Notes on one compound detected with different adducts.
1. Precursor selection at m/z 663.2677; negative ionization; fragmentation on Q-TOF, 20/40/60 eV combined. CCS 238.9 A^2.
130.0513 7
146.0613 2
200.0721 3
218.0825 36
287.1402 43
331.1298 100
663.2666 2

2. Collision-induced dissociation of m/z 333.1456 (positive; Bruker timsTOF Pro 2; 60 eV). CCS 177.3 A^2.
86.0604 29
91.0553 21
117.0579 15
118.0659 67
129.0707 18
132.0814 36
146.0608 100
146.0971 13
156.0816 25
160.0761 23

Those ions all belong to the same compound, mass 332.1375 from 663.2677 as [2M-H]-; 332.1383 from 333.1456 as [M+H]+.
FORMULA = C17H20N2O5
FRAGMENTS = from the [2M-H]- precursor, 331.1298 C17H19N2O5-; 287.1402 C16H19N2O3-; 218.0825 C12H12NO3-; 200.0721 C12H10NO2-; 130.0513 C5H8NO3-
SMILES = O=C1Cc2cc(CCCC(=O)N3CCOCC3C(=O)O)ccc2N1
